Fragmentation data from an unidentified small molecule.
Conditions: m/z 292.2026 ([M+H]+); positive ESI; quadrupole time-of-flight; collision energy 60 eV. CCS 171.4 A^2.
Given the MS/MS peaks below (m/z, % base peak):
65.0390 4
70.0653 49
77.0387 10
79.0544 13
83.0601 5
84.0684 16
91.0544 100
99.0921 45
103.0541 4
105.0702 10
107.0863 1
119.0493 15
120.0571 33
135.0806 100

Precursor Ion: C16H26N3O2+
Formula: C16H25N3O2
Smiles: CN(Cc1ccc(OC)c(C)c1)C(=O)C1CNCCN1C
